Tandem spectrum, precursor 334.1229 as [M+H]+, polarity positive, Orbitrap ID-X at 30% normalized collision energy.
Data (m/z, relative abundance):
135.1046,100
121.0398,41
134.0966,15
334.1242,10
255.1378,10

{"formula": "C16H19N3O3S", "smiles": "Cc1ccc(C)c(N(CC(=O)Nc2cccnc2)S(C)(=O)=O)c1"}
